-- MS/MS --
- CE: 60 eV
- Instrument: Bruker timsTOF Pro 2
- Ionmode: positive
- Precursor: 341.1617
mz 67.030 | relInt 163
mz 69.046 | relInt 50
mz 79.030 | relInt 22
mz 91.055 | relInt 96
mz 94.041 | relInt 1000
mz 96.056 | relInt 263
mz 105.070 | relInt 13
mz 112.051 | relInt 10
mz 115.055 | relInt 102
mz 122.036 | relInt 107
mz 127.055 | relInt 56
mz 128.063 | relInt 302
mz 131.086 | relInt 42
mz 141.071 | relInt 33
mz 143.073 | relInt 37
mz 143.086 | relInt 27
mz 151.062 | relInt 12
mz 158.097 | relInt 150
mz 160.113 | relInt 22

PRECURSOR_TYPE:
[M+H]+
Which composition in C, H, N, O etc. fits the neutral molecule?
C18H20N4O3
Structure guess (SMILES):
C(=O)(c1nccnc1N)N1CCC(C(=O)OC)(c2ccccc2)CC1
Identity:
methyl 1-(3-aminopyrazine-2-carbonyl)-4-phenylpiperidine-4-carboxylate
